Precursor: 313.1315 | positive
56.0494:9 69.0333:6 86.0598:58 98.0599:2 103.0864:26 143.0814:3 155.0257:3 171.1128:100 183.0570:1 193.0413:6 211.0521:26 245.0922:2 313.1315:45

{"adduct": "[M+H]+", "neutral_mass": "312.1241", "formula": "C15H21ClN2O3", "fragments": "211.0521 C11H12ClO2+; 171.1128 C8H15N2O2+; 86.0598 C4H8NO+", "smiles": "Cc1cc(Cl)ccc1OCCCC(=O)NN1CCOCC1", "instrument": "Orbitrap ID-X", "collision_energy": "NCE 20%"}
